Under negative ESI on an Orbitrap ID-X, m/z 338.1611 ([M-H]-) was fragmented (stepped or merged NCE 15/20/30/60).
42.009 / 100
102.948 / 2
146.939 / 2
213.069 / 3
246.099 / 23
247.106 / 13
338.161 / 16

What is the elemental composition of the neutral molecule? C18H21N5O2. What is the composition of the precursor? C18H20N5O2-. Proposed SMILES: C(Oc1ccc(CNc2nnnn2C)cc1OCC)c1ccccc1.
